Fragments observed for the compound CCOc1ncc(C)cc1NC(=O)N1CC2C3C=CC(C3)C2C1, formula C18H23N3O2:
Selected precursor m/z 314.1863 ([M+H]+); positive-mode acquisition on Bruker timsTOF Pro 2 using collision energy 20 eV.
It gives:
strong (>30%): 136.113 [C9H14N+] 179.082 [C9H11N2O2+] 314.187 [C18H24N3O2+]
medium (5-30%): 151.051 [C7H7N2O2+] 248.140 [C13H18N3O2+]
weak (<5%): 162.093 [C10H12NO+] 268.145 [C16H18N3O+] 286.154 [C16H20N3O2+]
CCS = 181.2
